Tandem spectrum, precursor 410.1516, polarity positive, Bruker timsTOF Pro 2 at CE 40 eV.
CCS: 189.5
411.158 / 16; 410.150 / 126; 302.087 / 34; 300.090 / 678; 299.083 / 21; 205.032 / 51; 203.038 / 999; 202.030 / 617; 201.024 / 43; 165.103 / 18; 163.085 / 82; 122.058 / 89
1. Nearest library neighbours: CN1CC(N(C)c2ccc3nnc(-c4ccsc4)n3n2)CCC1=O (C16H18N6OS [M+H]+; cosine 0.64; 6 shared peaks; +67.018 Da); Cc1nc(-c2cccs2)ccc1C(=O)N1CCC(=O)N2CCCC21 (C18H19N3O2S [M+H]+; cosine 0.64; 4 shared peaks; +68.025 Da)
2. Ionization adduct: [M+Na]+
3. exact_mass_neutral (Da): 387.1617
4. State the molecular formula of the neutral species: C20H25N3O3S
5. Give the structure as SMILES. Cc1noc(C)c1CSc1ccccc1C(=O)NCCC(=O)N1CCCC1
6. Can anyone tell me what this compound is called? 2-{[(3,5-dimethyl-1,2-oxazol-4-yl)methyl]sulfanyl}-N-[3-oxo-3-(pyrrolidin-1-yl)propyl]benzamide
